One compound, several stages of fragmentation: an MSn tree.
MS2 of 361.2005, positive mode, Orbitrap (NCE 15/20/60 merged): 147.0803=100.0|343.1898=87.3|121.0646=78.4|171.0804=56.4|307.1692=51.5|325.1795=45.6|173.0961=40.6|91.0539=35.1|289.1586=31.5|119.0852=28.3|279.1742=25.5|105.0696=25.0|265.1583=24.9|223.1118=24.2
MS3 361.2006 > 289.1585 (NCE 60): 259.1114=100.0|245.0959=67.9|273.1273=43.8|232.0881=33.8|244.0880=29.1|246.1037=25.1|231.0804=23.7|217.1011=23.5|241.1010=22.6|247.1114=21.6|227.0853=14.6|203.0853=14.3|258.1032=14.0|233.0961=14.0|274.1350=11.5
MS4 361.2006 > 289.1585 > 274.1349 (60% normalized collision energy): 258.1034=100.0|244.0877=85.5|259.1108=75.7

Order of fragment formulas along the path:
C21H29O5+ -(H8O4)-> C21H21O+ -(CH3)-> C20H18O+
Adduct: [M+H]+
Formula: C21H28O5
Class: Steroids and steroid derivatives / Hydroxysteroids
Smiles: CC12C=CC(=O)C=C1CCC1C2C(O)CC2(C)C1CCC2(O)C(=O)CO
Name: prednisolone
